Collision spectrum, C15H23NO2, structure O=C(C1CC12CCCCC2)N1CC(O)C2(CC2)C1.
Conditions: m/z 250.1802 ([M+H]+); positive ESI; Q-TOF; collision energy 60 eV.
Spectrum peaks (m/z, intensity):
peaks = {65.0384: 72, 67.0542: 286, 68.0493: 76, 77.0384: 582, 79.0538: 252, 80.0492: 134, 80.0623: 36, 81.0568: 109, 81.0699: 137, 91.0546: 1000, 93.0695: 130, 94.0652: 227, 95.0515: 23, 95.0851: 91, 96.0804: 249, 104.0647: 27, 115.0550: 56}
